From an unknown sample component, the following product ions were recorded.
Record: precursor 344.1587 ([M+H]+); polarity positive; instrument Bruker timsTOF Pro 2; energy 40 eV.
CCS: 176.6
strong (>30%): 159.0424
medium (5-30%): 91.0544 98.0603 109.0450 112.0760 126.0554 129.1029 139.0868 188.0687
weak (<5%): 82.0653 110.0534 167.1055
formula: C16H20F3N3O2
smiles: CN1CC(NC(=O)CNC(c2ccccc2)C(F)(F)F)CCC1=O
